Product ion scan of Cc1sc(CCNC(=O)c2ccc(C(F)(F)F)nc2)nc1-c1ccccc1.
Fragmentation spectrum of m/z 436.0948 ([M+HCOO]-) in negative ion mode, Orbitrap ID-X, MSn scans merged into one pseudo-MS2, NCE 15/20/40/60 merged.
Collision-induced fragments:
41.998 [59.8] = CNO-
44.998 [5.5]
68.996 [10.9] = CF3-
85.012 [3.4]
146.022 [19.0] = C6H3F3N-
186.038 [5.2]
188.054 [28.6]
189.028 [100.0] = C7H4F3N2O-
390.089 [93.7] = C19H15F3N3OS-
